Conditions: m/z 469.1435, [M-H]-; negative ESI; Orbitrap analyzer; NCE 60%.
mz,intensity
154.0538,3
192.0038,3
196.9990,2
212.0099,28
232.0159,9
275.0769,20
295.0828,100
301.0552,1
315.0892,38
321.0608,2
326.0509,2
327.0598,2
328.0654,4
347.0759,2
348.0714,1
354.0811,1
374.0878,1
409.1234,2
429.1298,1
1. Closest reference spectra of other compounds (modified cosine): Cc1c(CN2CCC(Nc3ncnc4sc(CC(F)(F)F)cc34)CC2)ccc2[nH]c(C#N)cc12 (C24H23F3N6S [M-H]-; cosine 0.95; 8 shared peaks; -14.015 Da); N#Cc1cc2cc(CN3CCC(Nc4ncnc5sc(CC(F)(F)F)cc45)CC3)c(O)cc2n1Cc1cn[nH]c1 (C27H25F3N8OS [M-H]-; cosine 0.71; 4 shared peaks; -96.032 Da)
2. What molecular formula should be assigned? C23H21F3N6S
3. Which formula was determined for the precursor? C23H20F3N6S-
4. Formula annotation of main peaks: 315.0892 C13H14F3N4S-; 295.0828 C13H13F2N4S-; 212.0099 C8H4F2N3S-
5. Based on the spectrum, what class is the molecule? Organoheterocyclic compounds / Thienopyrimidines
6. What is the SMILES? N#Cc1cc2cc(CN3CCC(Nc4ncnc5sc(CC(F)(F)F)cc45)CC3)ccc2[nH]1
